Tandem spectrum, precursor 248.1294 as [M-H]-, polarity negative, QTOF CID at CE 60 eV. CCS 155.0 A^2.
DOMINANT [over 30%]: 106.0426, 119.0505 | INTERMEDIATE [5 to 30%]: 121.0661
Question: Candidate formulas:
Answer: C14H19NO3 (+0.7 ppm), C9H20ClN5O (+4.2 ppm), C8H20N5O2P (+4.9 ppm), C7H16FN7O2 (+6.9 ppm); 8 CHNOPSFCl formulas within 10 ppm
Question: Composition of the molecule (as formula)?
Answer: C14H19NO3
Question: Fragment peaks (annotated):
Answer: 121.0661 C8H9O-; 119.0505 C8H7O-; 106.0426 C7H6O-
Question: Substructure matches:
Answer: amide; phenol; alcohol; benzene ring
Question: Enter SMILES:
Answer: CC(C(=O)NC1CCC(O)C1)c1cccc(O)c1
